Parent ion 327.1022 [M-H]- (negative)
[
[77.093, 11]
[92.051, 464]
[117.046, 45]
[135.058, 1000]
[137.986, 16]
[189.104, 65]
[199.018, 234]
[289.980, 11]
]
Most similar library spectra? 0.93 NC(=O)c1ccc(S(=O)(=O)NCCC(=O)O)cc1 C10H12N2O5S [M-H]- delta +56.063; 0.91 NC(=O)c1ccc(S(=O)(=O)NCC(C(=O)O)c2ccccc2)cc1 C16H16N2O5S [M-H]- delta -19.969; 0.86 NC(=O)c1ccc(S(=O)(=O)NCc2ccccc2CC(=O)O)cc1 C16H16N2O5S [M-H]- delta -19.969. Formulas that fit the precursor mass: C14H20N2O5S (+0.6 ppm), C15H21O6P (+5.8 ppm), C10H22ClN4O4P (+8.4 ppm); 70 CHNOPSFCl formulas within 10 ppm. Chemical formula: C14H20N2O5S. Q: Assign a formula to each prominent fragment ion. 199.018 C7H7N2O3S-; 92.051 C6H6N-. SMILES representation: CCC(C)(CC(=O)OC)NC(=O)c1ccc(S(N)(=O)=O)cc1. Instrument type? Bruker timsTOF Pro 2. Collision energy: 40 eV. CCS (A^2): 181.0.
